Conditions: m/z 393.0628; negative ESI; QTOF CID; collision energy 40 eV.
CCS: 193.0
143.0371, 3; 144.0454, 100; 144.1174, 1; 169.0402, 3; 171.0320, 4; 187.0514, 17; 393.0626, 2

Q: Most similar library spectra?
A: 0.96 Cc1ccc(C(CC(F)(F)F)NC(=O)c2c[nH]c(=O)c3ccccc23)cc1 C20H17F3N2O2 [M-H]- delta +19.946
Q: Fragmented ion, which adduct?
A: [M-H]-
Q: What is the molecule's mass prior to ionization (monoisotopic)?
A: 394.0696
Q: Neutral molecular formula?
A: C19H14ClF3N2O2
Q: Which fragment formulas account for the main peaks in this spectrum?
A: 187.0514 C10H7N2O2-; 144.0454 C9H6NO-
Q: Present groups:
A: amide; benzene ring; pyridine; trifluoromethyl; aryl chloride
Q: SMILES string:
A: O=C(NC(CC(F)(F)F)c1ccc(Cl)cc1)c1c[nH]c(=O)c2ccccc12
